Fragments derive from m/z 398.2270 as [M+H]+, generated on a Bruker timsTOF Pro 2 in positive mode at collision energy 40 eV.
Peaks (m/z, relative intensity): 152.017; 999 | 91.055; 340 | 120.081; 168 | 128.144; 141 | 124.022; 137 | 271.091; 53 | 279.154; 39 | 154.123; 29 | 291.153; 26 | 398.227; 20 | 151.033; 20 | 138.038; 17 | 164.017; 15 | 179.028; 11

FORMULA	C23H31N3OS
NAME	rac-1-[(3R,4R)-1-benzyl-4-(1,3-thiazol-2-yl)pyrrolidine-3-carbonyl]-3-(propan-2-yl)piperidine
SMILES	CC(C)C1CCCN(C(=O)C2CN(Cc3ccccc3)CC2c2nccs2)C1
